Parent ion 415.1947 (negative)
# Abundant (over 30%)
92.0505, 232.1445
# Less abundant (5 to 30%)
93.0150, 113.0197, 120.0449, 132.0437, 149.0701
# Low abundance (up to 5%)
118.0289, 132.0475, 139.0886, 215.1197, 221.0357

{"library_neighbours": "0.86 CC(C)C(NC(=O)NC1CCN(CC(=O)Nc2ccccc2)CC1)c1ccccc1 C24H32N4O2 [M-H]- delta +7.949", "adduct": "[M-H]-", "formula": "C22H26F2N4O2", "precursor_ion": "C22H25F2N4O2-", "groups": "amide, tertiary amine, urea, benzene ring, piperidine, aryl fluoride", "smiles": "CC(NC(=O)NC1CCN(CC(=O)Nc2ccccc2)CC1)c1ccc(F)c(F)c1", "instrument": "Bruker timsTOF Pro 2", "collision_energy": "60 eV", "ccs": "194.4"}
